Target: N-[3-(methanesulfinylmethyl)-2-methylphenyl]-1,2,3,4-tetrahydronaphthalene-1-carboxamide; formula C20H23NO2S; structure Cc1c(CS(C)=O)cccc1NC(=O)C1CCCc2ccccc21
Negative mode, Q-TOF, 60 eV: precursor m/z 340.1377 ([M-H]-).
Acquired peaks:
Large (>30%): 131.0379 146.0614
Medium (5-30%): 145.0533
